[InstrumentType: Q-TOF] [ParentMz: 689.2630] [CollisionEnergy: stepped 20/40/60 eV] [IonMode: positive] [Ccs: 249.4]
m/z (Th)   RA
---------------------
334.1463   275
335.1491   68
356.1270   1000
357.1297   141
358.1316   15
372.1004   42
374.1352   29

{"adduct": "[2M+Na]+", "formula": "C21H19NO3"}
